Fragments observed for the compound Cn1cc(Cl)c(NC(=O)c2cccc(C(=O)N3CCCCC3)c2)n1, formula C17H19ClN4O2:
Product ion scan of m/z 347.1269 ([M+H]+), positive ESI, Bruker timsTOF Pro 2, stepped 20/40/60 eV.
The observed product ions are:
above 30% of base peak: 347.128 [C17H20ClN4O2+], 262.038 [C12H9ClN3O2+], 329.117 [C17H18ClN4O+], 133.029 [C8H5O2+], 246.044 [C12H9ClN3O+]
5-30%: 218.049 [C11H9ClN3+], 105.034 [C7H5O+], 216.102 [C13H14NO2+], 198.067 [C11H8N3O+], 77.039 [C6H5+], 171.058
below 5%: 112.076 [C6H10NO+]
